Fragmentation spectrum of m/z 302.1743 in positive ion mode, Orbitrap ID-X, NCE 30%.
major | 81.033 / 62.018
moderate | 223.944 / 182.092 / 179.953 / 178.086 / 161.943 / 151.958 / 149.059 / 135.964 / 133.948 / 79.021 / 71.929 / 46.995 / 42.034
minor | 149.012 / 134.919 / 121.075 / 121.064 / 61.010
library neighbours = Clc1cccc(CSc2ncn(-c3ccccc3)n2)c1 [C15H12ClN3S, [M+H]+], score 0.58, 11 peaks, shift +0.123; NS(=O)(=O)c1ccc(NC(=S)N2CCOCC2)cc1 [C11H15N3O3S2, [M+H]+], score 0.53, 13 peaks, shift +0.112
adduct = [M+H]+
formula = C18H23NO3
precursor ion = C18H24NO3+
rdbe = 8
